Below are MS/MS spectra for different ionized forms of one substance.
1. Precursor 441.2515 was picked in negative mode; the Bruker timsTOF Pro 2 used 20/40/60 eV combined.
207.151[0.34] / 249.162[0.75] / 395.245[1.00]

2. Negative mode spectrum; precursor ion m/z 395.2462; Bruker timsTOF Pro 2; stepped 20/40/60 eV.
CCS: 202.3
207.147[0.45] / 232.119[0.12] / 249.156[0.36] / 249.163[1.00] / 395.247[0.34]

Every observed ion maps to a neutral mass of 396.2533 from 441.2515 as [M+HCOO]-; 396.2535 from 395.2462 as [M-H]-.
Q: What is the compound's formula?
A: C23H32N4O2
Q: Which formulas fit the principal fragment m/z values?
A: from the [M+HCOO]- precursor, 395.245 C23H31N4O2-, 249.162 C14H21N2O2-, 207.151 C12H19N2O-
Q: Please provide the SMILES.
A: C1(=O)CCC(C(=O)NCC2CCCCN2C2CC2)C(c2ccncc2)N1C1CC1
